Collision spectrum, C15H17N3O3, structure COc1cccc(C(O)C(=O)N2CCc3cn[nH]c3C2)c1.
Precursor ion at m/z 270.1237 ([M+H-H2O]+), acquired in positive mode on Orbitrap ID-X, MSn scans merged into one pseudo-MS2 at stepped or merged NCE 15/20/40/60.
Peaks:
68.049:6 91.054:5 95.060:12 105.045:6 121.065:8 122.071:100 133.052:5 148.076:7 242.129:40 270.124:7
